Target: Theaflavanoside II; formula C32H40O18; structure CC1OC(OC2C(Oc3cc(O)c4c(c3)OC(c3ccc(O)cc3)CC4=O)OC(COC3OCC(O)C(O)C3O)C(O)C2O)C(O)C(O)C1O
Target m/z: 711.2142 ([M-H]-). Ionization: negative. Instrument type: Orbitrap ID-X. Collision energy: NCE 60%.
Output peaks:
# big peaks (>30%)
151.004 [C7H3O4-]	119.050 [C8H7O-]
# mid-size peaks (5-30%)
271.061 [C15H11O5-]	187.040	177.019 [C9H5O4-]	125.024 [C6H5O3-]	107.014 [C6H3O2-]	83.014 [C4H3O2-]	65.003 [C4HO-]
# small peaks (<5%)
227.071 [C14H11O3-]	145.030 [C9H5O2-]	93.034 [C6H5O-]
